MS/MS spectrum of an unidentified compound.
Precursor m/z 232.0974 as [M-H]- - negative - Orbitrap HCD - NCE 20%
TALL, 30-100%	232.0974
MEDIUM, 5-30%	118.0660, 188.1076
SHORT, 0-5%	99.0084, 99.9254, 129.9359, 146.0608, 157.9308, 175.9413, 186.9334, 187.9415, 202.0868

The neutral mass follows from [M-H]- as 232.0974 + 1.0073 = 233.1047 Da.
Mass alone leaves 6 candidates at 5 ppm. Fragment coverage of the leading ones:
C11H17F2NS -1.3 ppm, 12%
C7H16N5O2P +2.2 ppm, 17%
C13H15NO3 -2.2 ppm, 73%
C6H12FN7O2 +4.4 ppm, 17%
m/z 99.0084 fits C4H3O3- from C13H15NO3 but has no sub-formula in C7H16N5O2P.
Fragment-based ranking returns C13H15NO3; error = -2.2 ppm, RDBE = 7.
Annotated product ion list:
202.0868 C12H12NO2-, loss of formaldehyde (CH2O)
188.1076 C12H14NO-, loss of carbon dioxide (CO2)
146.0608 C9H8NO-, loss of C4H6O2
118.0660 C8H8N-, loss of C5H6O3
Annotated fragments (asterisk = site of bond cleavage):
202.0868 *C(=O)C1CC(=O)N(C(*)c2ccccc2)C1
188.1076 *C1CC(=O)N(C(C)c2ccccc2)C1
146.0608 *C(=O)N(*)C(C)c1ccccc1
118.0660 *N(*)C(C)c1ccccc1
Formula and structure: C13H15NO3; CC(c1ccccc1)N1CC(C(=O)O)CC1=O
Configuration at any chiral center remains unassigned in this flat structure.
